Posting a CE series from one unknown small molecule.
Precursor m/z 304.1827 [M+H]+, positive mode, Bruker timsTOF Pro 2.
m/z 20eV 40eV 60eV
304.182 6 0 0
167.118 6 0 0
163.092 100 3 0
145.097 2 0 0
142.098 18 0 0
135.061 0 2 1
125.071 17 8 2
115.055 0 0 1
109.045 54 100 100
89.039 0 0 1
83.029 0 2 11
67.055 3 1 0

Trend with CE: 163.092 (C11H12F+) dominant early, 109.045 (C7H6F+) dominant late.
Peak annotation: 163.092 C11H12F+, 142.098 C6H12N3O+, 125.071 C6H9N2O+, 109.045 C7H6F+. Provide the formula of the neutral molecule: C17H22FN3O. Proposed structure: OC(CNC(c1ccc(F)cc1)C1CCC1)Cn1cccn1.
